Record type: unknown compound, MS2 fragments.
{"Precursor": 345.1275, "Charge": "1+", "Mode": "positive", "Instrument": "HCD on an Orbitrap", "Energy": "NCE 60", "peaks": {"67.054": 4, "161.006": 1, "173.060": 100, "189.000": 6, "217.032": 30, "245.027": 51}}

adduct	[M+H]+
precursor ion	C18H21N2O3S+
formula	C18H20N2O3S
smiles	NC(CNC(=O)c1ccc(-c2ccc3c(c2)OCCO3)s1)C1CC1
